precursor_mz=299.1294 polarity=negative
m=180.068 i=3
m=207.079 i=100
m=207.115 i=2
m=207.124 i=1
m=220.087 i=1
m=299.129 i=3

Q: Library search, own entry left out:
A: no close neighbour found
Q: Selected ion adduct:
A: [M-H]-
Q: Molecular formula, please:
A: C19H16N4
Q: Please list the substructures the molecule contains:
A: aniline nitrogen; benzene ring; pyridine; imidazole
Q: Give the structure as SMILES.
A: c1ccc(CNc2cccc(-c3nc4ccccc4[nH]3)c2)cn1
Q: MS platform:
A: Orbitrap ID-X
Q: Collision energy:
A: NCE 45%
